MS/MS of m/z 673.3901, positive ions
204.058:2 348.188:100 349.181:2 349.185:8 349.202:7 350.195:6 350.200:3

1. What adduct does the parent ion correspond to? [2M+Na]+
2. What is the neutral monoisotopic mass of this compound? 325.2002
3. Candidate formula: C16H27N3O4
4. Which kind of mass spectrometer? Bruker timsTOF Pro 2
5. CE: stepped 20/40/60 eV
